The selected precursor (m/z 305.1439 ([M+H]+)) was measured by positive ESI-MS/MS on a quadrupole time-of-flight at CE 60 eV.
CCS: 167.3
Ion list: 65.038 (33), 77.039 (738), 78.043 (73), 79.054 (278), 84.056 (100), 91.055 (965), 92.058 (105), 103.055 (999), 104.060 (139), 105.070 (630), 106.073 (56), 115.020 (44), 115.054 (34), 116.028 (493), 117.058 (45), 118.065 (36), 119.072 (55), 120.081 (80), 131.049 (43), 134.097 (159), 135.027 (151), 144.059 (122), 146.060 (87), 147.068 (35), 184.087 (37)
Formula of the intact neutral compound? C15H20N4OS. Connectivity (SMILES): CCn1c(C)nnc1SC(Cc1ccccc1)C(=O)NC.
